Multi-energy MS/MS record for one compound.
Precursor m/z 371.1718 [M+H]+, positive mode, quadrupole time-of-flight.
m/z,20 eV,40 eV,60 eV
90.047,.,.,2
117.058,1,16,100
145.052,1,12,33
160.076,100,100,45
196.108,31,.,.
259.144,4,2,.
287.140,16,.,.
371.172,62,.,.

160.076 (C10H10NO+) rules the low-energy spectrum, and 117.058 (C8H7N+) rules the high-energy one.
Which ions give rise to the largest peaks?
287.140 C16H19N2O3+, 196.108 C9H14N3O2+, 160.076 C10H10NO+, 117.058 C8H7N+
What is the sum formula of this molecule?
C19H22N4O4
Connectivity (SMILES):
COc1ccc2c(ccn2CC(=O)N2CC(OC)CC2c2nnc(C)o2)c1
Which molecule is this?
2-(5-methoxy-1H-indol-1-yl)-1-[(2R,4S)-4-methoxy-2-(5-methyl-1,3,4-oxadiazol-2-yl)pyrrolidin-1-yl]ethan-1-one
